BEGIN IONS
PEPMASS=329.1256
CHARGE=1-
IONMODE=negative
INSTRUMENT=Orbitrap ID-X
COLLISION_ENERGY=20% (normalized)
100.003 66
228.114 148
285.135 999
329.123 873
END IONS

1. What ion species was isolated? [M-H]-
2. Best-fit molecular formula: C16H18N4O4
3. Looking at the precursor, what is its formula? C16H17N4O4-
4. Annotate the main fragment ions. 285.135 C15H17N4O2-, 228.114 C13H14N3O-, 100.003 C3H2NO3-
5. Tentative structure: Cc1nn(C)c(C)c1C(=O)Nc1ccc(C(=O)NCC(=O)O)cc1
6. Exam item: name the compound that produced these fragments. 2-{[4-(1,3,5-trimethyl-1H-pyrazole-4-amido)phenyl]formamido}acetic acid
